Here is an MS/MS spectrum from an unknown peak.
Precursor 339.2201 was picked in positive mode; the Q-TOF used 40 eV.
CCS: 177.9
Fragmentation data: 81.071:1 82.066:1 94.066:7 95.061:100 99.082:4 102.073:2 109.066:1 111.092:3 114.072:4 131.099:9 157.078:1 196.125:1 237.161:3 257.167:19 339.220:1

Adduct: [M+H]+
Formula: C17H27FN4O2
Smiles: Cn1ccnc1CN1CC(F)CC1CNC(=O)C1(O)CCCCC1
